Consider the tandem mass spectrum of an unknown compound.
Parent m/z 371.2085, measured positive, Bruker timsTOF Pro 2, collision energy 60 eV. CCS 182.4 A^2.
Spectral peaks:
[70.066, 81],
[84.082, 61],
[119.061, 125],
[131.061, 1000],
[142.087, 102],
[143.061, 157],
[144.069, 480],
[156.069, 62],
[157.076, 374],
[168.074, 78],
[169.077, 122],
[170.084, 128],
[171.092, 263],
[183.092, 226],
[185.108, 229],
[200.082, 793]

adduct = [M+H]+
neutral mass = 370.2005
precursor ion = C20H27N4O3+
fragments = 200.082 C11H10N3O+; 144.069 C9H8N2+; 131.061 C8H7N2+
formula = C20H26N4O3
rdbe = 10
groups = amide; methoxy; carbamate; pyridine; piperidine
smiles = COC(=O)N1CCCC(C(=O)N2CCC(c3c[nH]c4ncccc34)CC2)C1
